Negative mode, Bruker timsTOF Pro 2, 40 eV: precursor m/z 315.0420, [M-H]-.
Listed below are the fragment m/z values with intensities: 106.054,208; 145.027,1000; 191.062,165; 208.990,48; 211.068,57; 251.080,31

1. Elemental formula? C13H11F3N2O2S
2. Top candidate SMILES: Cc1ccncc1NS(=O)(=O)c1ccccc1C(F)(F)F
